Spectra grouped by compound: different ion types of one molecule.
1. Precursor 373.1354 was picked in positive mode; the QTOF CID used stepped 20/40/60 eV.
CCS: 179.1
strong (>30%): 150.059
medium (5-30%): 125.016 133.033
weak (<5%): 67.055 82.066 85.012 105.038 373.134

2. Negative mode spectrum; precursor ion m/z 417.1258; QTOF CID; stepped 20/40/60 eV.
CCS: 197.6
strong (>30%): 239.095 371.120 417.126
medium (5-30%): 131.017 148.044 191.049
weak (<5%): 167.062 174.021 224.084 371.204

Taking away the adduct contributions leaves 372.1281 from 373.1354 as [M+H]+; 372.1276 from 417.1258 as [M+HCOO]-.
Deduce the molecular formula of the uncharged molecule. C17H25ClN2O3S. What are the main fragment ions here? from the [M+HCOO]- precursor, 371.120 C17H24ClN2O3S-; 239.095 C12H16ClN2O-; 191.049 C6H11N2O3S-; 148.044 C5H10NO2S-; 131.017 C5H7O2S-. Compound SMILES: CC(C)C(CNC(=O)NCC1CCCS1(=O)=O)c1ccc(Cl)cc1.
